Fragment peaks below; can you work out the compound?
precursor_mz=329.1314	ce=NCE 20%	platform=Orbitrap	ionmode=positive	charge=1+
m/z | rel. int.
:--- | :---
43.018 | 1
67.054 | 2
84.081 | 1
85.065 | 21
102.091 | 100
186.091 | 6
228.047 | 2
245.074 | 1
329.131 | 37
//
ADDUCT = [M+H]+
FORMULA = C18H20N2O2S
SMILES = S=C(NCC1CCCO1)Nc1ccc(Oc2ccccc2)cc1
